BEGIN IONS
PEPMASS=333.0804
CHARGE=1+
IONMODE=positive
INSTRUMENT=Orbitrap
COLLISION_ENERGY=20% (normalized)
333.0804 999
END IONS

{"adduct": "[M+H]+", "candidate_formulas": "C9H16Cl2F2N6O (+0.2 ppm), C18H12N4OS (-0.2 ppm), C11H22Cl2N2O3S (+0.9 ppm), C13H12F4N4S (+3.7 ppm), C12H14ClF5N2O (+4.9 ppm); 43 CHNOPSFCl formulas within 5 ppm", "formula": "C18H12N4OS"}
